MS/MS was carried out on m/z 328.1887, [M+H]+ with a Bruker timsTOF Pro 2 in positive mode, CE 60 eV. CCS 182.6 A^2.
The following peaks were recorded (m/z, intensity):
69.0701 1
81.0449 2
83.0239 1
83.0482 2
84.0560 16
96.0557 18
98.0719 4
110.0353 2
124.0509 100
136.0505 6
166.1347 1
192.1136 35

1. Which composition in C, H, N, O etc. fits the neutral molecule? C16H21N7O
2. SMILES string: Cn1nc(C2CCCC2)cc1NC(=O)Nc1ccn(CCC#N)n1
